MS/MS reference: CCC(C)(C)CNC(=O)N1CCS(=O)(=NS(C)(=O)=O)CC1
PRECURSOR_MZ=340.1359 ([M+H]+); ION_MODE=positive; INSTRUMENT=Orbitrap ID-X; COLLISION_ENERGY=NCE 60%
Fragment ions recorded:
44.049 73 C2H6N+
56.049 999 C3H6N+
59.990 22 CH2NS+
70.065 40 C4H8N+
71.073 21 C4H9N+
80.016 31
88.021 29 C3H6NS+
106.032 167 C3H8NOS+
116.040 32 C4H8N2S+
135.058 116 C4H11N2OS+
184.010 81 C4H10NO3S2+
